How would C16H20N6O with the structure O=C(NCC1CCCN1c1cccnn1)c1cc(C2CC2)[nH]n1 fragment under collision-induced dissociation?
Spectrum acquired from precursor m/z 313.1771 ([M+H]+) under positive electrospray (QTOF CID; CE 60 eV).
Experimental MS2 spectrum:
**M, 5-30%** 77.0392 / 81.0454 [C4H5N2+] / 93.0457 [C5H5N2+] / 96.0561 [C4H6N3+] / 107.0610 [C6H7N2+] / 133.0644
**S, above 30% of base peak** 108.0562 [C5H6N3+] / 120.0567 [C6H6N3+] / 134.0719 [C7H8N3+] / 135.0561 [C7H7N2O+] / 162.1036 [C9H12N3+]
